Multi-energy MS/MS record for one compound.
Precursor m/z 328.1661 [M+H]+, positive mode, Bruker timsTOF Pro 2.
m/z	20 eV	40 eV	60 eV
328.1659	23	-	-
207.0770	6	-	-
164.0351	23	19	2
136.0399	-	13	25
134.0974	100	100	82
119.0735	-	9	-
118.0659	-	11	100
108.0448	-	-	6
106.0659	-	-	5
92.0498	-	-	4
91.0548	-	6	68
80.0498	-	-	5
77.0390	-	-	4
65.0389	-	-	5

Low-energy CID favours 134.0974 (C9H12N+), whereas high-energy CID favours 118.0659 (C8H8N+).
{"fragments": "164.0351 C8H6NO3+; 136.0399 C7H6NO2+; 134.0974 C9H12N+; 118.0659 C8H8N+; 91.0548 C7H7+", "formula": "C18H21N3O3", "smiles": "Cc1ncc(C(=O)O)cc1C(=O)N(C)Cc1ccccc1N(C)C"}
